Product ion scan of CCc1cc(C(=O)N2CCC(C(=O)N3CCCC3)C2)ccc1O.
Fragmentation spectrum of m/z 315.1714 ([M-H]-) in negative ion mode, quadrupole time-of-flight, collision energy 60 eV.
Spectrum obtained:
105.0349 (9), 106.0427 (18), 120.0584 (100), 121.0657 (31), 131.0370 (18), 134.0365 (8), 146.0613 (38), 160.0768 (9)
Collision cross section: 184.7
